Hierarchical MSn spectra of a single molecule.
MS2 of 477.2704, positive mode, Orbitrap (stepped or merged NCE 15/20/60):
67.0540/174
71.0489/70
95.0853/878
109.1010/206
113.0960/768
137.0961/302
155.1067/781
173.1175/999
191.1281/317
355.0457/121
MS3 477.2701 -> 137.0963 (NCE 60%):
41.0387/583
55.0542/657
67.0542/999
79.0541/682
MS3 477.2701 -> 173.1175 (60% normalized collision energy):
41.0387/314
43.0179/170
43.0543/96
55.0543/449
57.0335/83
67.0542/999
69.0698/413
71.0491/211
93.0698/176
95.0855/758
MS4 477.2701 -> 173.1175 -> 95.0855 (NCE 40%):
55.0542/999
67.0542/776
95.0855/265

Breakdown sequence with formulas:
C23H41O10+ -(C14H28O9)-> C9H13O+
C23H41O10+ -(C14H24O7)-> C9H17O3+ -(C2H6O3)-> C7H11+
What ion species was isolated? [M+H-H2O]+. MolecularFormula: C23H42O11. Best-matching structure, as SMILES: CCC(C)C(CC(O)CC(=O)O)OC(=O)CC(O)CC(OC1OC(CO)C(O)C1O)C(C)CC.
